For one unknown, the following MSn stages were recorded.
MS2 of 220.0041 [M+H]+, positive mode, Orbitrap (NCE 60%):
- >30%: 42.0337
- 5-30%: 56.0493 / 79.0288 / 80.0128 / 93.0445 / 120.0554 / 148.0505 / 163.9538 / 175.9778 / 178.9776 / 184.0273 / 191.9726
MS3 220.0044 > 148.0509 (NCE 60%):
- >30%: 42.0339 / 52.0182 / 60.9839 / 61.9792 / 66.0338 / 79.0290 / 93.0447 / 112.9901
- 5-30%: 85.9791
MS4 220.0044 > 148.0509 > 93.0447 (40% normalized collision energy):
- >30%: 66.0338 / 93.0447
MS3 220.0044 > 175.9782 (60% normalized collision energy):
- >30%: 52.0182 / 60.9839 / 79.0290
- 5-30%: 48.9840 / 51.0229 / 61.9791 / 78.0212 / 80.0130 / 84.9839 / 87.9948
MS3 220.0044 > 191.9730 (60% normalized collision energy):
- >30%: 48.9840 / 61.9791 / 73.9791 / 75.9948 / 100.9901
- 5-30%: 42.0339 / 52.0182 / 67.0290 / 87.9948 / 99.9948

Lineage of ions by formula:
C7H8Cl2N3O+ -(Cl2H2)-> C7H6N3O+ -(C2HNO)-> C5H5N2+
C7H8Cl2N3O+ -(C2H4O)-> C5H4Cl2N3+
C7H8Cl2N3O+ -(C2H4)-> C5H4Cl2N3O+
Suggest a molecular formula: C7H7Cl2N3O. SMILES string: CN1CCOc2c(Cl)nnc(Cl)c21. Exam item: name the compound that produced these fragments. 5,8-DICHLORO-3,4-DIHYDRO-4-METHYL-2H-PYRIDAZINO[4,5-B][1,4]OXAZINE.
